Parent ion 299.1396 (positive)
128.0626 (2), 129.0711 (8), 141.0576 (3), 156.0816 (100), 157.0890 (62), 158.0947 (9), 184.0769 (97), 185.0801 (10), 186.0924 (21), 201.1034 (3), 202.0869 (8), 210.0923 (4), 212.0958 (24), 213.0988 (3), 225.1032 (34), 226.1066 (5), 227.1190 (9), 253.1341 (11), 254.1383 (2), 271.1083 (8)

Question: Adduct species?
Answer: [M+H]+
Question: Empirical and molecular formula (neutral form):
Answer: C17H18N2O3
Question: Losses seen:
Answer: CH2O2 (formic acid (or H2O + CO)) to 253.1341
Question: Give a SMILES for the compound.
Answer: Cc1ccc2nc(C)c(C(=O)NC3(C(=O)O)CCC3)cc2c1
Question: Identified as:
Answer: 1-(2,6-dimethylquinoline-3-amido)cyclobutane-1-carboxylic acid
Question: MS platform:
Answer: Bruker timsTOF Pro 2
Question: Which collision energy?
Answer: 40 eV
Question: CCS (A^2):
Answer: 173.8
